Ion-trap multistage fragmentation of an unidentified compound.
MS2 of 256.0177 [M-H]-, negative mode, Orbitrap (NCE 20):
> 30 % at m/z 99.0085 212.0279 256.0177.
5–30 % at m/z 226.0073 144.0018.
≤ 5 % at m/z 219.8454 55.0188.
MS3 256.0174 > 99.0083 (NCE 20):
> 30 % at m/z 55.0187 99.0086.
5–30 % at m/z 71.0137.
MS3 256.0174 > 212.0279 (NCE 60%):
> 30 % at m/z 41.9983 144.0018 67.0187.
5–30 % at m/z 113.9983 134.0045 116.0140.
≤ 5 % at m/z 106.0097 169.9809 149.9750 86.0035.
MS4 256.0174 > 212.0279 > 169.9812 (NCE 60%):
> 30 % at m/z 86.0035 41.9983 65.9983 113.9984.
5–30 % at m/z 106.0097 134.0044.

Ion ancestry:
C11H8ClFNO3- -(C7H5ClFN)-> C4H3O3-
C11H8ClFNO3- -(CO2)-> C10H8ClFNO- -(C3H6)-> C7H2ClFNO-
Question: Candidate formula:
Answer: C11H9ClFNO3
Question: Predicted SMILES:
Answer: Fc1cc(N2CC(C(=O)O)CC2=O)ccc1Cl
